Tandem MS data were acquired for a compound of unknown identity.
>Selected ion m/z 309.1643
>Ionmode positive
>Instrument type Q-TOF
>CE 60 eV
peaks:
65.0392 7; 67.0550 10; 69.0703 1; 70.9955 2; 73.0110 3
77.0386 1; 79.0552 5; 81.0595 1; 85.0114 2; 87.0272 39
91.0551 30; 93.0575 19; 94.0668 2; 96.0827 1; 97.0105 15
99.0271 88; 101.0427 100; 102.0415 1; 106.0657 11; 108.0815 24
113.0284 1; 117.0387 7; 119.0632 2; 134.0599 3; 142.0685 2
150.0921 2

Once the [M+H]+ adduct is accounted for, M = 309.1643 - 1.0073 = 308.1570 Da.
Elemental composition C16H24N2O2S (+3.8 ppm, RDBE 6), picked from 28 formulas within 10 ppm.
Subformula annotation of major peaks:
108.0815 C7H10N+, loss of C9H15NO2S
101.0427 C5H9S+, loss of C11H16N2O2
99.0271 C5H7S+, loss of C11H18N2O2
97.0105 C5H5S+, loss of C11H20N2O2
93.0575 C6H7N+, loss of C10H18NO2S
91.0551 C7H7+, loss of C9H18N2O2S
87.0272 C4H7S+, loss of C12H18N2O2
In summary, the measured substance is Cc1cccc(NC(=O)CC(C)NCC2(O)CCSC2)c1, of composition C16H24N2O2S.
